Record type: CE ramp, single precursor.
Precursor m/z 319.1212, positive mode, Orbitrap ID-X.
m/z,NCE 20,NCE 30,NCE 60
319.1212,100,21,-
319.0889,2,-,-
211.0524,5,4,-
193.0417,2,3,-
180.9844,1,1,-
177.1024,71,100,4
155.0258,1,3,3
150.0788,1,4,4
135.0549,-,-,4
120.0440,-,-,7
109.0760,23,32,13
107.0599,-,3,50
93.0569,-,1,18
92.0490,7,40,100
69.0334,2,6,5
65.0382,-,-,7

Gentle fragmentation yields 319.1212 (C17H20ClN2O2+) as the main ion, while stronger fragmentation makes 92.0490 (C6H6N+) the main ion.
Which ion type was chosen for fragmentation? [M+H]+
What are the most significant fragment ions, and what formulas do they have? 177.1024 C10H13N2O+, 109.0760 C6H9N2+, 107.0599 C6H7N2+, 93.0569 C6H7N+, 92.0490 C6H6N+
Elemental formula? C17H19ClN2O2
Tentative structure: Cc1cc(Cl)ccc1OCCCC(=O)NCc1cccnc1
